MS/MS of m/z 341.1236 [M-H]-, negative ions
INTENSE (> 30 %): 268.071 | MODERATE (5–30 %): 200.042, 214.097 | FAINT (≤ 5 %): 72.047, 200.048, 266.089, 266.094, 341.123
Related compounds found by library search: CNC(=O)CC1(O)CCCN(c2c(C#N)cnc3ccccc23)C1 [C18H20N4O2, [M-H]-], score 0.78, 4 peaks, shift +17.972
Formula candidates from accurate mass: C15H17F3N4O2 (+1.5 ppm), C15H26ClF2O2P (-5.3 ppm), C8H14F4N10O (+6.0 ppm); 68 CHNOPSFCl formulas within 10 ppm
Based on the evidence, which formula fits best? C15H17F3N4O2
Which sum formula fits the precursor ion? C15H16F3N4O2-
Proposed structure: CNC(=O)CC1(O)CCCN(c2nc(C(F)(F)F)ccc2C#N)C1
MS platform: Bruker timsTOF Pro 2
Which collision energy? 20 eV
CCS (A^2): 172.2
